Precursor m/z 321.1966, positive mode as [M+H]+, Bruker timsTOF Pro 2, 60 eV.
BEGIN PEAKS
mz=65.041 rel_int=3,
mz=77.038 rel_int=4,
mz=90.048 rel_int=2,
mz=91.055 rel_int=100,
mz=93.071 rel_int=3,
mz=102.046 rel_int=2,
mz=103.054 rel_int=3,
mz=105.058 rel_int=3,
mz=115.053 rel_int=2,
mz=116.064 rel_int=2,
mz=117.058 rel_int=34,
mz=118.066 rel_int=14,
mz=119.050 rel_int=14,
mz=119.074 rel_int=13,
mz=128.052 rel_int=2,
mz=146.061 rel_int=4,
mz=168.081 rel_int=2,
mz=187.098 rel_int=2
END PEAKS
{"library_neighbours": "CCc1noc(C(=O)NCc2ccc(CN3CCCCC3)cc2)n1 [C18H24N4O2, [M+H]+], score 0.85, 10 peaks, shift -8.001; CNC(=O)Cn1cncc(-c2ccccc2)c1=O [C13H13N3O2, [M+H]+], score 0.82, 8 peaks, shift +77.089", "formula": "C21H24N2O", "fragments": "119.074 C8H9N+; 119.050 C8H7O+; 118.066 C8H8N+; 117.058 C8H7N+; 91.055 C7H7+", "smiles": "O=C(c1ccc2c(c1)CNC2)N1CCC(Cc2ccccc2)CC1"}
